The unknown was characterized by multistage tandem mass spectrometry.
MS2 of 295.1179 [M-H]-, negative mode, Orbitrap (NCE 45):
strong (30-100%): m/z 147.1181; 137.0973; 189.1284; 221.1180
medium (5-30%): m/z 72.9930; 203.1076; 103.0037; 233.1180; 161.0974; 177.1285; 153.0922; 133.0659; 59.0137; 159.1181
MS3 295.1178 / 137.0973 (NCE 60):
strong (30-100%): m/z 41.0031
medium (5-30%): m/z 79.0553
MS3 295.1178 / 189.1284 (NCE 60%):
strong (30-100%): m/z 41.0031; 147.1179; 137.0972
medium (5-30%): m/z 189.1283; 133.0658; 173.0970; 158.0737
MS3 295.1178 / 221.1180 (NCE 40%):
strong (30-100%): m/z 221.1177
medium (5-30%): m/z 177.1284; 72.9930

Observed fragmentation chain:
C15H19O6-, minus C6H6O5 gives C9H13O-
C15H19O6-, minus C2H2O5 gives C13H17O-
C15H19O6-, minus C2H2O3 gives C13H17O3-
What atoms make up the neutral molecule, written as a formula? C15H20O6. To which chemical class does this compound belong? Prenol lipids / Terpene lactones. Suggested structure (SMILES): CC1(C)CC2C=C(C(=O)O)C3COC(=O)C(O)(CO)C23C1.
